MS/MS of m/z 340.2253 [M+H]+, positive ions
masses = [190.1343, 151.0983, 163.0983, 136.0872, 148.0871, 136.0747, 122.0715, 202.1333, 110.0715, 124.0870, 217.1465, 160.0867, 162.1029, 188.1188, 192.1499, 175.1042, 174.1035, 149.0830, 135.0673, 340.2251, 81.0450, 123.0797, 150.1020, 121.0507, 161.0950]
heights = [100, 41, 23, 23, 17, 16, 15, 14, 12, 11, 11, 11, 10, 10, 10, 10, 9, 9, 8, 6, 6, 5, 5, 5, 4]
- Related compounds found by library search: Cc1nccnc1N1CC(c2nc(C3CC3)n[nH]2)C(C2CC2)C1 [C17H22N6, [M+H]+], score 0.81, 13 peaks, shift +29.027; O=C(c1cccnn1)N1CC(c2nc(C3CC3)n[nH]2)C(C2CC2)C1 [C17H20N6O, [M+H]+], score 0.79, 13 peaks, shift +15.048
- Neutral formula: C18H25N7
- What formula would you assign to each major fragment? 202.1333 C12H16N3+; 190.1343 C11H16N3+; 163.0983 C8H11N4+; 151.0983 C7H11N4+; 148.0871 C8H10N3+; 136.0872 C7H10N3+; 136.0747 C6H8N4+; 122.0715 C6H8N3+
- Best-matching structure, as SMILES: [nH]1nc(C2CC2)nc1C1CN(c2nccnc2NCC)CC1C1CC1
- Which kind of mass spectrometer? Bruker timsTOF Pro 2
- Collision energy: 40 eV
